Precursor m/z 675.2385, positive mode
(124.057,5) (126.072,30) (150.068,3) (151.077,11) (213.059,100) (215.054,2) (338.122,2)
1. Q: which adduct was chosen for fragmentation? [2M+H]+
2. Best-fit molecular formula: C17H20FNO3S
3. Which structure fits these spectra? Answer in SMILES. COc1cc(C(C)Nc2ccc(C)c(F)c2)ccc1S(C)(=O)=O
4. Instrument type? Bruker timsTOF Pro 2
5. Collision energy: 40 eV
6. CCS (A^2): 242.5
